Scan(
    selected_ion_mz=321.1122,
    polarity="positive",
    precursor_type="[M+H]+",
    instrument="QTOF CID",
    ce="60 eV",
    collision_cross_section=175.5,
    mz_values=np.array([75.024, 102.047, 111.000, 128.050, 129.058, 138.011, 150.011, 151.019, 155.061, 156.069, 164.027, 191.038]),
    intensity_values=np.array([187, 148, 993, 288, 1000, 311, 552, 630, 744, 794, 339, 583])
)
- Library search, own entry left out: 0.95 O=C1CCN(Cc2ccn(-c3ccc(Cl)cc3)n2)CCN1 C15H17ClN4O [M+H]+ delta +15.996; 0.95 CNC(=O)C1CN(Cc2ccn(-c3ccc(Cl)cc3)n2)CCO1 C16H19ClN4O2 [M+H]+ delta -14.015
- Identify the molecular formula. C15H17ClN4O2
- Which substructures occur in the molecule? amide; tertiary amine; benzene ring; morpholine; pyrazole; aryl chloride
- Structure, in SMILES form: c1cc(-n2ccc(CN3CCOC(C(N)=O)C3)n2)ccc1Cl
